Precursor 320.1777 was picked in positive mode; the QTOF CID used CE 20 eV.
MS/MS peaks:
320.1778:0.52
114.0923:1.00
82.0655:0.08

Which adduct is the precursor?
[M+H]+
Enter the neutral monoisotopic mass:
319.1696
What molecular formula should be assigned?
C17H22FN3O2
Functional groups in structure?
amide; methoxy; tertiary amine; benzene ring; indole; pyrrolidine; aryl fluoride
Name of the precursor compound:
(2S,4S)-N-[2-(5-fluoro-1H-indol-3-yl)ethyl]-4-methoxy-1-methylpyrrolidine-2-carboxamide
Predicted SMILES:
COC1CC(C(=O)NCCc2c[nH]c3ccc(F)cc23)N(C)C1
